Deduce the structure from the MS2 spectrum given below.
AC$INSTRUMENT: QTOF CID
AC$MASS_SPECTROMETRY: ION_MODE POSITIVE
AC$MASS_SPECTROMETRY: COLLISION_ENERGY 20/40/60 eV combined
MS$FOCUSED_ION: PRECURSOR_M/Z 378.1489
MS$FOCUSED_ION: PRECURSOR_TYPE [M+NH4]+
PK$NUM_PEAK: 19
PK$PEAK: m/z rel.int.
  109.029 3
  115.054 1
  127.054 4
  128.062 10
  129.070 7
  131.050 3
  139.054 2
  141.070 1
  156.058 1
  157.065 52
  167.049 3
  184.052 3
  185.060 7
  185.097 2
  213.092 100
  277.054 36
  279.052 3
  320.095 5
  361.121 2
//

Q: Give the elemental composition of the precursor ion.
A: C18H24N3O4S+
Q: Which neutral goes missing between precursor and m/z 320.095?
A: C2H6N2
Q: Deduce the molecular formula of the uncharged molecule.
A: C18H20N2O4S
Q: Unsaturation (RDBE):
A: 10
Q: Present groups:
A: nitrile; sulfonamide; benzene ring
Q: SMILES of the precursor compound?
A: c1(Oc2ccc(S(=O)(=O)NC(C)CC#N)cc2)ccc(OCC)cc1
